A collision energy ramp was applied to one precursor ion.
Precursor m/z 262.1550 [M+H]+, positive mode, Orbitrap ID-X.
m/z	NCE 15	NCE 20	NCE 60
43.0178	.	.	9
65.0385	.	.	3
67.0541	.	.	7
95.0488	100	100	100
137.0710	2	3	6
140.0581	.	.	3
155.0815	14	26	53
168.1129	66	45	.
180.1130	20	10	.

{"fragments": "180.1130 C9H14N3O+; 168.1129 C8H14N3O+; 95.0488 C6H7O+", "formula": "C14H19N3O2", "smiles": "c1(C(C)C)cc(C(=O)N(C)Cc2ccc(C)o2)n[nH]1"}
